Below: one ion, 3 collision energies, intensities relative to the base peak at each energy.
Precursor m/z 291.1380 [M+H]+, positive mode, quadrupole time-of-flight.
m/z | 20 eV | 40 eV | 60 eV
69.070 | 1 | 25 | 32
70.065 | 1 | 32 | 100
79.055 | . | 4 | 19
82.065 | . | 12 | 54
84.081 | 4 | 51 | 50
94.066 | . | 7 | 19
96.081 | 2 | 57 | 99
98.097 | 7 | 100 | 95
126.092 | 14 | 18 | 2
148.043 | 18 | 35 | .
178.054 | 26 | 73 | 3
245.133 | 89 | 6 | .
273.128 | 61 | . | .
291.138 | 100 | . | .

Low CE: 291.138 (C12H23N2O4S+) most intense. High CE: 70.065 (C4H8N+) most intense.
Formula	C12H22N2O4S
Smiles	CC1CN(S(=O)(=O)N2CCCC2C)CCC1C(=O)O
